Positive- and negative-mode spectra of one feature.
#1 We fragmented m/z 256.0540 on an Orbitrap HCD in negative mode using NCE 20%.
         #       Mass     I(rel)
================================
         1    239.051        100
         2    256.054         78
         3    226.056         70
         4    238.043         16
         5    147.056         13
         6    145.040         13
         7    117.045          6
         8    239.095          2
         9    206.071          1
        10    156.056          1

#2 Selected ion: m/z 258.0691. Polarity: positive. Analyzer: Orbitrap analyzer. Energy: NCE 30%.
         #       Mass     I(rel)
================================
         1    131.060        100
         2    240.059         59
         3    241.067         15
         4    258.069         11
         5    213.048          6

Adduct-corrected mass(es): 257.0613 from 256.0540 as [M-H]-; 257.0618 from 258.0691 as [M+H]+.
Q: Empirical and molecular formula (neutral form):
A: C13H11N3OS
Q: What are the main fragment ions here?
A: from the [M-H]- precursor, 239.051 C13H9N3S-; 238.043 C13H8N3S-; 117.045 C7H5N2-
Q: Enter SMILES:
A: ON=C(Cc1nc2ccccc2[nH]1)c1cccs1
